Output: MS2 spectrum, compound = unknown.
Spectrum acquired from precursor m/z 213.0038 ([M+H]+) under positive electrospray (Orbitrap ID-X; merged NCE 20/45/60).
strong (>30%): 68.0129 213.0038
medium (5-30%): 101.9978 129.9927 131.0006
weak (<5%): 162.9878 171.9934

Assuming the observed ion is [M+H]+, M is 213.0038 - 1.0073 = 211.9965 Da.
9 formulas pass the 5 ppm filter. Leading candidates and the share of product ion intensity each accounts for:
C6H4ClF3N2O +0.5 ppm, 99%
C5H4F3N2O2P +1.3 ppm, 99%
C4H9ClN4S2 +3.8 ppm, 11%
No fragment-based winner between C6H4ClF3N2O and C5H4F3N2O2P; C6H4ClF3N2O is assigned (+0.5 ppm, RDBE 4).
My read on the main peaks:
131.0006 C4H4ClN2O+, loss of C2HF3
129.9927 C4H3ClN2O+, loss of C2H2F3
101.9978 C3H3ClN2+, loss of C3H2F3O
Parts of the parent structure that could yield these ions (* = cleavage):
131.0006 *Oc1cnnc(Cl)c1
129.9927 *Oc1cnnc(Cl)c1
Identified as FC(F)(F)COc1cnnc(Cl)c1 (molecular formula C6H4ClF3N2O).
